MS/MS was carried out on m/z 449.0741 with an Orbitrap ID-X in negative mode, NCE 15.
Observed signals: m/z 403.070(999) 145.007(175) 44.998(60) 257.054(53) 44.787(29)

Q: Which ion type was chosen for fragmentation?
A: [M+HCOO]-
Q: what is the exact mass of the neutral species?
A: 404.0766
Q: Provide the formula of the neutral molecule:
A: C15H15F3N4O4S
Q: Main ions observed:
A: 403.070 C15H14F3N4O4S-
Q: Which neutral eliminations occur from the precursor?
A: CH2O2 (formic acid from the adduct) to 403.070
Q: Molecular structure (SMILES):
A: Cn1cnc(S(=O)(=O)NC2CCN(c3cccc(OC(F)(F)F)c3)C2=O)c1
